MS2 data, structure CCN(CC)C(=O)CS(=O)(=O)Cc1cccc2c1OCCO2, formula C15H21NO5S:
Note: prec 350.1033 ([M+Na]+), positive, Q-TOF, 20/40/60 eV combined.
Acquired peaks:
350.1038 [80] [C15H21NNaO5S+]
286.1417 [11]
149.0604 [100] [C9H9O2+]
121.0651 [4] [C8H9O+]
107.0489 [3] [C7H7O+]
105.0337 [10] [C7H5O+]
103.0540 [6] [C8H7+]
93.0702 [5] [C7H9+]
91.0544 [7] [C7H7+]
77.0386 [15] [C6H5+]
CCS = 178.8
